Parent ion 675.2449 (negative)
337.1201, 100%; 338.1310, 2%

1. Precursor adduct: [2M-H]-
2. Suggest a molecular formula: C19H18N2O4
3. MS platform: Bruker timsTOF Pro 2
4. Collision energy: 20 eV
5. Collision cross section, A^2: 259.0
